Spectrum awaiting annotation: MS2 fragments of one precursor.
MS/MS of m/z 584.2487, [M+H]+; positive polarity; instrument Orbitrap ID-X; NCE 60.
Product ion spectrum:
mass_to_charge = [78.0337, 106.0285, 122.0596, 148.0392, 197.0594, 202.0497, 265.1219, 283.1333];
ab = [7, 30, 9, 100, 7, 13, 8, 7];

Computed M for [M+H]+: 584.2487 - 1.0073 = 583.2414
Candidates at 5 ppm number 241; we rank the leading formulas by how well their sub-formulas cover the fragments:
C32H36ClF2N3O3 +0.2 ppm, 100%
C29H39F2NO7S -0.2 ppm, 100%
C31H37NO10 -0.6 ppm, 100%
C27H33F4N5O5 -0.6 ppm, 100%
Candidate C31H37NO10 preferred (-0.6 ppm, RDBE 14); candidates such as C27H33F4N5O5 achieve the same coverage only with more heteroatom kinds.
Annotated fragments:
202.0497 C11H8NO3+, loss of C20H30O7
78.0337 C5H4N+, loss of C26H34O10
Parts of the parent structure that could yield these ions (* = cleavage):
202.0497 *c1cc(-c2cccnc2)oc(=O)c1C(*)O
78.0337 *c1cccnc1
Assigned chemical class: Hydroxysteroids
Solution: Pyripyropene A (C31H37NO10), SMILES CC(=O)OCC1(C)C(OC(C)=O)CCC2(C)C1CC(OC(C)=O)C1(C)Oc3cc(-c4cccnc4)oc(=O)c3C(O)C21.
